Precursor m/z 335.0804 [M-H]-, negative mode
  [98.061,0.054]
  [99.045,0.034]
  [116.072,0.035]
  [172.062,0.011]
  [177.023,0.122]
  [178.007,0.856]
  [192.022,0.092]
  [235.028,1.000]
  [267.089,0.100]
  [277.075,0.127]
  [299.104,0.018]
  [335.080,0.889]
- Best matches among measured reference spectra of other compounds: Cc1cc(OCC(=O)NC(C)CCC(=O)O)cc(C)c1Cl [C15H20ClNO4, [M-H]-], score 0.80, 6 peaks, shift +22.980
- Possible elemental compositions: C16H17ClN2O4 (0.0 ppm), C14H19ClF2N2OS (+0.6 ppm), C19H16ClF3 (-4.7 ppm); 46 CHNOPSFCl formulas within 5 ppm
- What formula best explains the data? C16H17ClN2O4
- Can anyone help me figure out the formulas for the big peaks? 277.075 C14H14ClN2O2-, 235.028 C11H8ClN2O2-, 192.022 C10H7ClNO-, 178.007 C9H5ClNO-, 98.061 C5H8NO-
- Give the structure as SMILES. c1ccnc2c(OCC(=O)NCCCCC(=O)O)ccc(Cl)c12
- Instrument: Orbitrap ID-X
- CE: 20% (normalized)
